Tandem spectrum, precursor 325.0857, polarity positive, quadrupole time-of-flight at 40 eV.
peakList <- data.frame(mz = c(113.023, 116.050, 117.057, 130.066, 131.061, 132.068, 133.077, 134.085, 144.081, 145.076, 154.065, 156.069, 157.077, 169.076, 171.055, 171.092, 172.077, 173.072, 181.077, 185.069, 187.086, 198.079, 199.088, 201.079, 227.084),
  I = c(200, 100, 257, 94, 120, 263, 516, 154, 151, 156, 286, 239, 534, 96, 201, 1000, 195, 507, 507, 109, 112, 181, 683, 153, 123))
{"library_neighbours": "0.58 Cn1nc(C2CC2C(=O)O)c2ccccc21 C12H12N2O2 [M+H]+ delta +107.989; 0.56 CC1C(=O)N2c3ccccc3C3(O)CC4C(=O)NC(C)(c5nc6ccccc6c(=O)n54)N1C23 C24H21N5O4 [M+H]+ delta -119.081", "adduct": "[M+H]+", "formula": "C14H16N2O5S", "precursor_ion": "C14H17N2O5S+", "fragments": "199.088 C12H11N2O+, 181.077 C12H9N2+, 171.092 C11H11N2+, 157.077 C10H9N2+, 133.077 C8H9N2+", "name": "2-[(1-methanesulfonyl-2,3-dihydro-1H-indol-4-yl)carbamoyl]cyclopropane-1-carboxylic acid", "smiles": "CS(=O)(=O)N1CCc2c(NC(=O)C3CC3C(=O)O)cccc21"}
